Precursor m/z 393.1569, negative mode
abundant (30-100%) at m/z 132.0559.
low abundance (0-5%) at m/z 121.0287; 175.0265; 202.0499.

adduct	[M-H]-
neutral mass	394.1641
formula	C21H22N4O4
smiles	CCC(C)C(NC(=O)c1ccc2c(c1)OCO2)C(=O)Nc1nc2ccccc2[nH]1
name	N-(1H-1,3-BENZODIAZOL-2-YL)-2-[(2H-1,3-BENZODIOXOL-5-YL)FORMAMIDO]-3-METHYLPENTANAMIDE
instrument	Orbitrap ID-X
collision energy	NCE 60
